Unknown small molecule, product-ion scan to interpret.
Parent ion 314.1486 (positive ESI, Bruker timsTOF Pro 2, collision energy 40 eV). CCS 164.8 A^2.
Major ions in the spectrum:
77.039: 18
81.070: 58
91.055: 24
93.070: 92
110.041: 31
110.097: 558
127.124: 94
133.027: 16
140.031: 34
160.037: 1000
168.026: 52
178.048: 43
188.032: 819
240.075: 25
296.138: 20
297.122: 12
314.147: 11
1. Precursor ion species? [M+H]+
2. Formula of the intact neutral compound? C15H18F3N3O
3. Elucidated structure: NC12CCCC1CN(C(=O)Cc1cccc(C(F)(F)F)n1)C2
